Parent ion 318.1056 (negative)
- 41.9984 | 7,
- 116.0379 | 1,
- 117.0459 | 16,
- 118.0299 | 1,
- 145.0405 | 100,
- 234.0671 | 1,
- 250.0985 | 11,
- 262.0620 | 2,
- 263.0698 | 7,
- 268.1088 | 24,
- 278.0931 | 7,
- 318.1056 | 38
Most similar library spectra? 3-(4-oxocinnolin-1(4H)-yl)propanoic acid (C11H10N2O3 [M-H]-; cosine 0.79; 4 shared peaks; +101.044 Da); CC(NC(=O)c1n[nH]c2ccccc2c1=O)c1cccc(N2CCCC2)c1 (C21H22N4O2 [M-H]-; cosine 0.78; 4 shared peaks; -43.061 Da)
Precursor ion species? [M-H]-
Exact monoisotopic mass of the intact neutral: 319.1132
Q: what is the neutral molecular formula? C16H15F2N3O2
Annotate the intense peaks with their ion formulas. 268.1088 C15H14N3O2-, 250.0985 C15H12N3O-, 145.0405 C8H5N2O-, 117.0459 C7H5N2-, 41.9984 CNO-
Diagnostic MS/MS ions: 41.9984 = cyanate
Give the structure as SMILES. O=C(c1cc2ccncc2c(=O)[nH]1)N1CCC2(CC1)CC2(F)F
MS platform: Orbitrap ID-X, MSn scans merged into one pseudo-MS2
Collision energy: stepped or merged NCE 20/40/45/60
